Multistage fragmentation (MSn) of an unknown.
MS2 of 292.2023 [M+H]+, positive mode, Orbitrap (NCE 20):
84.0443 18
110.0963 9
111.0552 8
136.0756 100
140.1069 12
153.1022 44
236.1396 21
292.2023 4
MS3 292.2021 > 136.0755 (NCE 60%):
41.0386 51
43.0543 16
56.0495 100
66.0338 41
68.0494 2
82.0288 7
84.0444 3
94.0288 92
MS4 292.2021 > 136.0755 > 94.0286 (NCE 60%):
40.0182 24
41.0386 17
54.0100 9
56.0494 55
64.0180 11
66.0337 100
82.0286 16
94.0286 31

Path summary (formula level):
C16H26N3O2+ -(C8H16N2O)-> C8H10NO+ -(C3H6)-> C5H4NO+
FORMULA: C16H25N3O2
SMILES: CC(C)n1cccc1C(=O)NC1CC(=O)N(C(C)(C)C)C1
